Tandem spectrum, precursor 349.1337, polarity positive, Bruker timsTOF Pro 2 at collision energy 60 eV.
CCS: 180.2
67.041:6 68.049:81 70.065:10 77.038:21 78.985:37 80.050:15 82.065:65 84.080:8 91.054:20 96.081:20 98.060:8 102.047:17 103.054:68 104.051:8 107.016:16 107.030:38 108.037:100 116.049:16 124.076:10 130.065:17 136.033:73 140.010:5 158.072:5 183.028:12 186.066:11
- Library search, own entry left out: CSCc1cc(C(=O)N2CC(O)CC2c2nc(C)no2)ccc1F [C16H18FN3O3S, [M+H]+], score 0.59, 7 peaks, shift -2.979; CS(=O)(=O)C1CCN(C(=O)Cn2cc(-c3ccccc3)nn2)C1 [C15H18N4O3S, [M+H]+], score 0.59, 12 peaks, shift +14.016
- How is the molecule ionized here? [M+H]+
- Monoisotopic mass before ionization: 348.1256
- Which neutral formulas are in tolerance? C16H20N4O3S (+2.3 ppm), C22H21O2P (-4.3 ppm), C11H27Cl2N4O2P (+4.5 ppm), C11H20F4N4O2S (+6.1 ppm), C13H24N4O3S2 (-7.4 ppm); 86 CHNOPSFCl formulas within 10 ppm
- Formula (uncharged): C16H20N4O3S
- Which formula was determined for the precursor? C16H21N4O3S+
- Top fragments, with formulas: 82.065 C5H8N+; 78.985 CH3O2S+; 68.049 C4H6N+
- Key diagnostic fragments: 77.038 = phenyl
- Substructure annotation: amide, sulfone, benzene ring
- Molecular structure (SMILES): C1(N(CCS(C)(=O)=O)C(=O)Cn2cc(-c3ccccc3)nn2)CC1
- Name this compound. N-cyclopropyl-N-(2-methanesulfonylethyl)-2-(4-phenyl-1H-1,2,3-triazol-1-yl)acetamide
